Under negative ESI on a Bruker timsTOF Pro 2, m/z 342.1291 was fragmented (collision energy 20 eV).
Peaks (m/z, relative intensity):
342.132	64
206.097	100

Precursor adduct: [M-H]-
Which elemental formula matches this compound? C15H22FN3O3S
Name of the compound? N-(2-{4-[2-(2-fluorophenyl)acetyl]piperazin-1-yl}ethyl)methanesulfonamide
Tentative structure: CS(=O)(=O)NCCN1CCN(C(=O)Cc2ccccc2F)CC1
